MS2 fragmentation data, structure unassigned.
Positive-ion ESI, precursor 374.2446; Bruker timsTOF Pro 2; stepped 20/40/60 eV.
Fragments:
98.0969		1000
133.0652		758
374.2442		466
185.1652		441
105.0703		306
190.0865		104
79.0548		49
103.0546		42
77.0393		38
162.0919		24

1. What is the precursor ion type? [M+H]+
2. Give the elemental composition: C21H31N3O3
3. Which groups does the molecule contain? amide; tertiary amine; benzene ring; piperidine; morpholine
4. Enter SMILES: Cc1cc(C)cc(C(=O)NCC(=O)N2CCC(CN3CCOCC3)CC2)c1
